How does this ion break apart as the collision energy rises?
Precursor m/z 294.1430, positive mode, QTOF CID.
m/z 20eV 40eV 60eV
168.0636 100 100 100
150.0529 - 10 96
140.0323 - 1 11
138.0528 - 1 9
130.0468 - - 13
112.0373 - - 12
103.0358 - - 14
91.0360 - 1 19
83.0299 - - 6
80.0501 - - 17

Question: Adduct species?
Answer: [M+H]+
Question: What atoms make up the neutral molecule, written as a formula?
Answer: C12H18F3N3O2
Question: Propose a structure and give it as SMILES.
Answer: CC(C)(C)c1noc(CN2CCC(O)(C(F)(F)F)C2)n1
